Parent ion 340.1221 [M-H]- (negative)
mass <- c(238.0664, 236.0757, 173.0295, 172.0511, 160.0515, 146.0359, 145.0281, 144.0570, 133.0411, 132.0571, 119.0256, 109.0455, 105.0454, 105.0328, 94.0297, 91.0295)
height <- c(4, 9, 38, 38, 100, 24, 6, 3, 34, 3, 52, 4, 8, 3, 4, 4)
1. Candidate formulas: C11H21ClF5N3O (+0.1 ppm), C17H16FN5O2 (+1.7 ppm), C17H25ClNO2P (-5.2 ppm); 54 CHNOPSFCl formulas within 10 ppm
2. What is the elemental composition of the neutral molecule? C17H16FN5O2
3. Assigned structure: COc1ccc(NC(=O)c2cc(F)ccc2C)cc1-n1nnnc1C
4. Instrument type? Bruker timsTOF Pro 2
5. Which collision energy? 60 eV
6. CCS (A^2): 182.7
